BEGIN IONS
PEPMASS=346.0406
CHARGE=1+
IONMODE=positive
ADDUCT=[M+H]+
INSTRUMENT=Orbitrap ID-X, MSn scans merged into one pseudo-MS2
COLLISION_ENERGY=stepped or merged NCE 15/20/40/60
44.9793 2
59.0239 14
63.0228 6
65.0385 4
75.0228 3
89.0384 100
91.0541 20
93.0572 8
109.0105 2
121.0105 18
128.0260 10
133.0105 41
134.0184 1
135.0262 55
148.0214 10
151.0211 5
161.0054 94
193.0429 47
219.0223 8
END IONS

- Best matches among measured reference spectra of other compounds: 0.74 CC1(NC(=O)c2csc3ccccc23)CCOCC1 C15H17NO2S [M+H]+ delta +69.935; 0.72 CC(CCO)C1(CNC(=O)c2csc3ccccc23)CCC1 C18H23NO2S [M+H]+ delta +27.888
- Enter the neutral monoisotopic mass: 345.0339
- Formulas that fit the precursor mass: C10H13F2NO8S (+1.0 ppm), C16H12ClN3O2S (-1.6 ppm), C9H12ClN9S2 (-3.6 ppm), C13H12FNO7S (+4.3 ppm); 56 CHNOPSFCl formulas within 5 ppm
- What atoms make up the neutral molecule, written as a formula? C16H12ClN3O2S
- Main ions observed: 219.0223 C10H7N2O2S+; 193.0429 C9H9N2OS+; 161.0054 C9H5OS+; 148.0214 C8H6NS+; 135.0262 C8H7S+; 133.0105 C8H5S+; 128.0260 C6H7ClN+; 59.0239 CH3N2O+
- Any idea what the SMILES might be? c1ccc(NC(=O)NNC(=O)c2csc3ccccc23)cc1Cl
- Name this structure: 2-(1-benzothien-3-ylcarbonyl)-N-(3-chlorophenyl)hydrazinecarboxamide
